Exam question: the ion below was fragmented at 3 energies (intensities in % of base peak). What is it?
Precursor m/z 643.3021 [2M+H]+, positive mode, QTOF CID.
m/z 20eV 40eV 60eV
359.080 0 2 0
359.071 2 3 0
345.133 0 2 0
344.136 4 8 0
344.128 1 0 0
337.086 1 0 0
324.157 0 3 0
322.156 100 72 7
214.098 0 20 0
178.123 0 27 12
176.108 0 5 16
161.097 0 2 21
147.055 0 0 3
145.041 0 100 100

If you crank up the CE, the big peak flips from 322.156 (C19H20N3O2+) to 145.041 (C8H5N2O+).
Write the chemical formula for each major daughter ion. 322.156 C19H20N3O2+; 214.098 C12H12N3O+; 178.123 C11H16NO+; 176.108 C11H14NO+; 161.097 C11H13O+; 145.041 C8H5N2O+
Composition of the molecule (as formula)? C19H19N3O2
What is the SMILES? COc1ccc(C2CCCN2C(=O)c2c[nH]c3ncccc23)cc1
